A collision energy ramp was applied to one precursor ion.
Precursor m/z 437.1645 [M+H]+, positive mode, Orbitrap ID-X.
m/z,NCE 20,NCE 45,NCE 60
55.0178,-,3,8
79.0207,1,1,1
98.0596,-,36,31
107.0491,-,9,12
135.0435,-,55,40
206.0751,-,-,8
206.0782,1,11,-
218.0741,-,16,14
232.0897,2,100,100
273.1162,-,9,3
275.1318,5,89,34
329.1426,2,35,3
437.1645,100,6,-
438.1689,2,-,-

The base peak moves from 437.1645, C23H25N4O3S+, at the lowest energy to 232.0897, C12H14N3S+, at the highest.
Question: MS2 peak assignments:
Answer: 329.1426 C17H21N4OS+; 275.1318 C14H19N4S+; 232.0897 C12H14N3S+; 218.0741 C11H12N3S+; 135.0435 C8H7O2+; 107.0491 C7H7O+; 98.0596 C5H8NO+
Question: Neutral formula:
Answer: C23H24N4O3S
Question: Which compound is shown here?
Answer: 1-(2,3-DIHYDRO-1,4-BENZODIOXINE-2-CARBONYL)-4-[5-(4-ETHYL-1,3-THIAZOL-2-YL)PYRIDIN-2-YL]PIPERAZINE
Question: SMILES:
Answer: C1Oc2ccccc2OC1C(=O)N1CCN(c2ccc(-c3nc(CC)cs3)cn2)CC1
